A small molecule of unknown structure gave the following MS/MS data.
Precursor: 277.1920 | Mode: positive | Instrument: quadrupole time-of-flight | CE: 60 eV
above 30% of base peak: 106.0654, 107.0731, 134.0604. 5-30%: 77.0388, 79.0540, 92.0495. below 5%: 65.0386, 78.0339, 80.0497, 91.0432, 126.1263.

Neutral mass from [M+H]+: 277.1920 - 1.0073 = 276.1847 Da.
Candidates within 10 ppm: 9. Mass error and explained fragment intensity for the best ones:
C9H24N8S +0.9 ppm, 39%
C16H24N2O2 +3.4 ppm, 100%
C11H22F2N6 -9.7 ppm, 39%
C16H24N2O2 explains the most fragment signal, so it is taken as the formula (+3.4 ppm, 6 rings plus double bonds).
Peak-by-peak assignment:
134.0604 C8H8NO+, loss of C8H17NO
107.0731 C7H9N+, loss of C9H16NO2
106.0654 C7H8N+, loss of C9H17NO2
92.0495 C6H6N+, loss of C10H19NO2
80.0497 C5H6N+, loss of C11H19NO2
79.0540 C6H7+, loss of C10H18N2O2
77.0388 C6H5+, loss of C10H20N2O2
Bond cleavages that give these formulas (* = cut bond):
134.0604 *C(=O)Cc1ccc(C)nc1
107.0731 *Cc1ccc(C)nc1
106.0654 *Cc1ccc(C)nc1
92.0495 *c1ccc(C)nc1
Correct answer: c1cc(CC(=O)N2CCC(O)CC(C)(C)C2)cnc1C with formula C16H24N2O2
